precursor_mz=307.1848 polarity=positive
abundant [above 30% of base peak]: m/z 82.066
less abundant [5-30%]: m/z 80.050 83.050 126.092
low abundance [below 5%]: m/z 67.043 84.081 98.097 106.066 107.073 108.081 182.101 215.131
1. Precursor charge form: [M+H]+
2. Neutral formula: C17H26N2OS
3. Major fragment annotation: 182.101 C10H16NS+, 126.092 C7H12NO+, 108.081 C7H10N+, 106.066 C7H8N+, 83.050 C5H7O+, 82.066 C5H8N+, 80.050 C5H6N+
4. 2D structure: CC(C)SCc1cccc(NC(=O)CC2CCNCC2)c1
5. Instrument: Bruker timsTOF Pro 2
6. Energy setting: 40 eV
7. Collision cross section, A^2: 183.5
